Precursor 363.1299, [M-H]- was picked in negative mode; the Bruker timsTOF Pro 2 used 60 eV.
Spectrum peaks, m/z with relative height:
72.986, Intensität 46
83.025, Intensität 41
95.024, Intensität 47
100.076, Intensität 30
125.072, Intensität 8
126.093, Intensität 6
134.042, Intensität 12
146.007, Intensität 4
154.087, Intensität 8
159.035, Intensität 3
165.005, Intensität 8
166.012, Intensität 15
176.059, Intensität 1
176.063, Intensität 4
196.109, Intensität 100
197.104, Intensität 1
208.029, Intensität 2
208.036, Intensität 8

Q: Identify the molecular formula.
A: C17H21FN4O2S
Q: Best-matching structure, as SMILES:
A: CC(C)(C)C(=O)NCCC(=O)Nc1nnc(Cc2cccc(F)c2)s1
